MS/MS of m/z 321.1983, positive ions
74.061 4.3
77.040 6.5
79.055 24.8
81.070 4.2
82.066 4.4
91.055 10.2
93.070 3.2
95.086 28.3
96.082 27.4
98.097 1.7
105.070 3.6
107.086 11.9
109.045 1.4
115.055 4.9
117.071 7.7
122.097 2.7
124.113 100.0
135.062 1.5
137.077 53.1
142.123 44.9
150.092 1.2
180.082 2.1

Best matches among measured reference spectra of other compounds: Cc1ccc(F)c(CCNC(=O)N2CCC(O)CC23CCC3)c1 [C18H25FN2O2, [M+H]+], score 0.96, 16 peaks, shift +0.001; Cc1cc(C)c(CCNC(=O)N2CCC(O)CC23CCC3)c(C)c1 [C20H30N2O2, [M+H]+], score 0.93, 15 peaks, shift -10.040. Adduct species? [M+H]+. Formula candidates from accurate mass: C18H25FN2O2 (+3.2 ppm), C23H25F (-9.4 ppm), C17H33ClOS (-9.5 ppm); 21 CHNOPSFCl formulas within 10 ppm. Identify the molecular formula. C18H25FN2O2. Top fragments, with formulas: 142.123 C8H16NO+; 137.077 C9H10F+; 124.113 C8H14N+; 115.055 C9H7+; 107.086 C8H11+; 96.082 C6H10N+; 95.086 C7H11+; 82.066 C5H8N+. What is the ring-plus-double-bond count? 7. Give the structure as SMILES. c1(C)cc(F)ccc1CCNC(=O)N1CCC(O)CC12CCC2. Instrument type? Bruker timsTOF Pro 2. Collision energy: 40 eV. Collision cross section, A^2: 172.7.
